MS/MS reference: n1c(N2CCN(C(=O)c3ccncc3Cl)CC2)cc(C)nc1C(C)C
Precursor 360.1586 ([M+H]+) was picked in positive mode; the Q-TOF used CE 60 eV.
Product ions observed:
84.9848	9
109.0766	6
111.9954	48	C5H3ClN+
121.0765	6	C7H9N2+
135.0905	8	C8H11N2+
139.9904	100	C6H3ClNO+
162.1034	16	C9H12N3+
164.1186	9	C9H14N3+
178.1346	11	C10H16N3+
209.0482	28	C10H10ClN2O+
344.1277	12	C17H19ClN5O+
